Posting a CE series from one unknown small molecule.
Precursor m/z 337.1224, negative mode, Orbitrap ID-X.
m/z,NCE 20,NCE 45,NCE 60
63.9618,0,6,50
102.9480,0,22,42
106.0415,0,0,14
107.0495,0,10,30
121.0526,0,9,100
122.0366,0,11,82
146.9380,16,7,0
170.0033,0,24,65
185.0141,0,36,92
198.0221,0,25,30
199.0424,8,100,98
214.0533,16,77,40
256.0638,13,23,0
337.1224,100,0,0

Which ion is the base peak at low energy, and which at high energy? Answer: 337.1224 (C16H21N2O4S-) and 121.0526 (C7H7NO-), respectively.
Adduct	[M-H]-
Fragments	256.0638 C11H14NO4S-, 214.0533 C9H12NO3S-, 199.0424 C9H11O3S-, 198.0221 C8H8NO3S-, 185.0141 C7H7NO3S-, 170.0033 C7H6O3S-, 121.0526 C7H7NO-, 107.0495 C7H7O-
Formula	C16H22N2O4S
Smiles	CCOc1ccc(S(=O)(=O)NCC(O)c2cccn2C)cc1C
